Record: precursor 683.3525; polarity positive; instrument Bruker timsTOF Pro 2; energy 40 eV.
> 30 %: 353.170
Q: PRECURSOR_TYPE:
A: [2M+Na]+
Q: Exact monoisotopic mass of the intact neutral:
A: 330.1804
Q: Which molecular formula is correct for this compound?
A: C16H22N6O2
Q: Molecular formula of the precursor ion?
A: C32H44N12NaO4+
Q: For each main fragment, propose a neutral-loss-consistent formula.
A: 353.170 C16H22N6NaO2+
